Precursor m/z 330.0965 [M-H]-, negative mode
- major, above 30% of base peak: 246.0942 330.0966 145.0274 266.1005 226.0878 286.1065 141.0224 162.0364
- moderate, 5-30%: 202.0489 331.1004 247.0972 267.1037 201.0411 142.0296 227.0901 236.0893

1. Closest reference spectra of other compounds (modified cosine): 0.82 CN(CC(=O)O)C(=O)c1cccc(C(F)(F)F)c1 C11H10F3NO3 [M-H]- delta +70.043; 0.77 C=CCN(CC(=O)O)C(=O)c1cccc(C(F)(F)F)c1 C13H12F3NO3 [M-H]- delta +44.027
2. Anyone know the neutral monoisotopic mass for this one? 331.1031
3. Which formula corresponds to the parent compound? C15H16F3NO4
4. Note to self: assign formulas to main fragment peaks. 286.1065 C14H15F3NO2-, 226.0878 C14H12NO2-, 145.0274 C7H4F3-
5. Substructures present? carboxylic acid, amide, benzene ring, trifluoromethyl
6. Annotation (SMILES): O=C(O)CN(C(=O)c1cccc(C(F)(F)F)c1)C1CCOCC1
7. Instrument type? Bruker timsTOF Pro 2
8. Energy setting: 20/40/60 eV combined
9. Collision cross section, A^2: 176.1
